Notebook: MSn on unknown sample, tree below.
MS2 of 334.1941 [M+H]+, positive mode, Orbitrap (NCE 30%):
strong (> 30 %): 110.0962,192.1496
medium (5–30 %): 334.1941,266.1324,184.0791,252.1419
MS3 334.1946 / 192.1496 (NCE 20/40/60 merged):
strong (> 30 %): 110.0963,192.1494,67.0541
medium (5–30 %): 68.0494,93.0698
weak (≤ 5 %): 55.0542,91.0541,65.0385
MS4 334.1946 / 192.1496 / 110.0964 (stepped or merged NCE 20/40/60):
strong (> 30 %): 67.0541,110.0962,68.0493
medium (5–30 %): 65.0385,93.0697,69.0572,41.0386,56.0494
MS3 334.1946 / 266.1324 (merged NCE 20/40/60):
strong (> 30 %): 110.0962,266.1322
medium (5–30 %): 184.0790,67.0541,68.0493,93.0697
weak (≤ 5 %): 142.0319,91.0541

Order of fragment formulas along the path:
C18H28N3OS+, minus C7H10OS gives C11H18N3+, minus C4H6N2 gives C7H12N+
C18H28N3OS+, minus C5H8 gives C13H20N3OS+
{"formula": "C18H27N3OS", "smiles": "Cc1cnn(C2CC3CCC(C2)N3C(=O)CSC2CCCC2)c1"}
